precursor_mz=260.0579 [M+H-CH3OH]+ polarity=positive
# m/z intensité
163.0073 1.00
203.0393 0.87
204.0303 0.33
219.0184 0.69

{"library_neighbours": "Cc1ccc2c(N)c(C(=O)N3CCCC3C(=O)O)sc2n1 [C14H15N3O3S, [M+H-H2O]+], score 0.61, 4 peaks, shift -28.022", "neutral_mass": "291.0775", "formula": "C14H14ClN3O2", "fragments": "163.0073 C8H4ClN2+", "groups": "amide; methoxy; pyridine; aryl chloride", "name": "N-(6-chloro-1,8-naphthyridin-2-yl)-2-cyclopropyl-2-methoxyacetamide", "smiles": "c12ncc(Cl)cc1ccc(NC(=O)C(OC)C1CC1)n2", "instrument": "Bruker timsTOF Pro 2", "collision_energy": "40 eV", "ccs": "153.5"}
